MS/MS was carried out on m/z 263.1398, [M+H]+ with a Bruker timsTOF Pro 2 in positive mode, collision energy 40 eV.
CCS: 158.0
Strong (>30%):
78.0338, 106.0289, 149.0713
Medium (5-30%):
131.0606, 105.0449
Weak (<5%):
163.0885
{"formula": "C14H18N2O3", "groups": "ester; amide; methoxy; pyridine", "name": "methyl 2-[N-cyclobutyl-1-(pyridin-2-yl)formamido]propanoate", "smiles": "COC(=O)C(C)N(C(=O)c1ccccn1)C1CCC1"}
